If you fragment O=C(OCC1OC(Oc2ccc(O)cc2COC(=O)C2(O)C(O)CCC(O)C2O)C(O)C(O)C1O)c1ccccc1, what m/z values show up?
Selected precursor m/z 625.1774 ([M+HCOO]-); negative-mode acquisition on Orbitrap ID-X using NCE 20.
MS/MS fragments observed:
(139.0401,15.9) / (145.0506,2.1) / (155.0351,3.0) / (173.0454,100.0) / (191.0558,10.4) / (405.1167,26.9)
